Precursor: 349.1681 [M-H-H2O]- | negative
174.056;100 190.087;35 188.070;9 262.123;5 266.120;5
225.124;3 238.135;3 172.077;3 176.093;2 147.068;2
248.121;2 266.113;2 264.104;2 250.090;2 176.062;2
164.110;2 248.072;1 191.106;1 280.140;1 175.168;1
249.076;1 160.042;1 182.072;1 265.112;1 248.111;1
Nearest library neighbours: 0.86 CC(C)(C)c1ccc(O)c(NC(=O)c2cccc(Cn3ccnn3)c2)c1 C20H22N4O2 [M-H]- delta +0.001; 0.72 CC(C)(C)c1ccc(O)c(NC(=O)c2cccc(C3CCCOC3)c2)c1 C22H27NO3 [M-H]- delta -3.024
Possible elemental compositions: C19H29ClN2O3 (-2.0 ppm), C12H25F5N4O3 (+3.4 ppm), C16H29FO8 (+3.5 ppm), C17H34ClO4P (-6.5 ppm), C13H21FN10O2 (+7.2 ppm); 57 CHNOPSFCl formulas within 10 ppm
MolecularFormula: C19H29ClN2O3
Fragmentation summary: 190.087 C11H12NO2-; 188.070 C11H10NO2-; 174.056 C10H8NO2-
What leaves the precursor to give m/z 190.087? C8H14ClN
Suggested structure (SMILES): CCOc1ccc(Cl)cc1CCNC(=O)N1CCCC(C)(OC)CC1
Instrument: Bruker timsTOF Pro 2
Collision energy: 60 eV
Collision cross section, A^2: 197.7
